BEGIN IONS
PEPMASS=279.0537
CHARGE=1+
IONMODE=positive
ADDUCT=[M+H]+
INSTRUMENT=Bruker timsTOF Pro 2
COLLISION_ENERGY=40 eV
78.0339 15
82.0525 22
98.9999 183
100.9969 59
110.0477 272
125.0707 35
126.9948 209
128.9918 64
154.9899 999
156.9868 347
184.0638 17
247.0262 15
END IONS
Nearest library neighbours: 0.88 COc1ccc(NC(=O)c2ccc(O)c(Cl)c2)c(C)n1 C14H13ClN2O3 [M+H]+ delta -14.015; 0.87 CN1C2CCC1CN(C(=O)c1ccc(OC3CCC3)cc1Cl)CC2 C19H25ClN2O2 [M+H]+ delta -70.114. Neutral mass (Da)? 278.0458. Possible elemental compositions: C5H13Cl2FN6O2 (+1.1 ppm), C13H11ClN2O3 (+2.2 ppm), C9H12F2N4S2 (-2.6 ppm), C13H14Cl2F2 (+8.5 ppm), C12H8F2N4S (+9.5 ppm); 52 CHNOPSFCl formulas within 10 ppm. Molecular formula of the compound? C13H11ClN2O3. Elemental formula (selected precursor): C13H12ClN2O3+. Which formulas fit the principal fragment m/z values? 154.9899 C7H4ClO2+, 126.9948 C6H4ClO+, 125.0707 C6H9N2O+, 110.0477 C5H6N2O+, 98.9999 C5H4Cl+. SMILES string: COc1ncccc1NC(=O)c1ccc(O)c(Cl)c1.
